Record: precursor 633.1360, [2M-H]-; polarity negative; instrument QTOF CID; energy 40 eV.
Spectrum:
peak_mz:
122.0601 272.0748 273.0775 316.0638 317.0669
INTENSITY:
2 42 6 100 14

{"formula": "C16H15NO4S", "smiles": "COc1cc(NC(=O)C2CC2c2ccsc2)ccc1C(=O)O", "name": "rac-2-methoxy-4-[(1R,2R)-2-(thiophen-3-yl)cyclopropaneamido]benzoic acid"}
